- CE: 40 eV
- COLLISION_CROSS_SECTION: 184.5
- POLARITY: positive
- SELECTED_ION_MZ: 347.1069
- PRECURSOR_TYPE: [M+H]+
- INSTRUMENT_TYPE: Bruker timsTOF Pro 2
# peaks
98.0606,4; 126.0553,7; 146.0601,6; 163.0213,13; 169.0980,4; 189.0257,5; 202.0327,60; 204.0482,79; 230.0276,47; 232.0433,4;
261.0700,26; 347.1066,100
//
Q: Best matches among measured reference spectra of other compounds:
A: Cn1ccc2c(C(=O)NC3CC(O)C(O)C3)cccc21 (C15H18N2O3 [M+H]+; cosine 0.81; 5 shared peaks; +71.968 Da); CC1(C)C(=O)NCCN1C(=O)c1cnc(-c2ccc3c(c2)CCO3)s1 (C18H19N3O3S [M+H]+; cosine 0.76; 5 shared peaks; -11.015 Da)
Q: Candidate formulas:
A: C9H20ClFN6O3S (+1.8 ppm), C17H18N2O4S (+2.6 ppm), C11H21Cl2FN4O3 (+6.2 ppm), C11H18ClF3N4O3 (-6.7 ppm); 95 CHNOPSFCl formulas within 10 ppm
Q: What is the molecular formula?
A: C17H18N2O4S
Q: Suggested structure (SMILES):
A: c1cc(-c2ncc(C(=O)N(C)C3COCC3O)s2)cc2c1OCC2
